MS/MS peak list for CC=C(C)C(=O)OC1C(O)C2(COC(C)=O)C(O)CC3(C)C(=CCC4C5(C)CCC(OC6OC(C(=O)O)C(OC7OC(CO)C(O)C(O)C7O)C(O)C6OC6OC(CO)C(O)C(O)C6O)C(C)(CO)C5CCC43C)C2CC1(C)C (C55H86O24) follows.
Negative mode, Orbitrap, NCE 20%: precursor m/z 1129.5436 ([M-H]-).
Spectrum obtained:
strong (>30%): 59.0132 71.0132 85.0288 89.0237 101.0238 113.0238 119.0342 139.0028 179.0551
medium (5-30%): 95.0132 143.0341 161.0447
